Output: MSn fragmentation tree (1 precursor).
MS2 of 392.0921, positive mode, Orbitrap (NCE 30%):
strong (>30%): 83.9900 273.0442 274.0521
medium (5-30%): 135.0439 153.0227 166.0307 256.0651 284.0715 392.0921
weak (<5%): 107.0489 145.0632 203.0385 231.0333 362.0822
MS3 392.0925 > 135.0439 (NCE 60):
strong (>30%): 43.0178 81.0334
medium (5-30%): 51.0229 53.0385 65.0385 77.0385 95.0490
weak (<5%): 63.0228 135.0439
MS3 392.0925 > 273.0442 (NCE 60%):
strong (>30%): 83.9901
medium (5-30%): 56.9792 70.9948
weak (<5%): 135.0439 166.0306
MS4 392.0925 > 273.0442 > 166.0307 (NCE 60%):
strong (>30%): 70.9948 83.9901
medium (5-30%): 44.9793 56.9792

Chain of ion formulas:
C18H14N7O2S+ -(C10H7N7S)-> C8H7O2+
C18H14N7O2S+ -(C6H5N3)-> C12H9N4O2S+ -(C6H3O2)-> C6H6N4S+
adduct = [M+H]+
formula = C18H13N7O2S
smiles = c12ccccc1OC(c1nn3c(Cn4nnc5ccccc54)nnc3s1)CO2
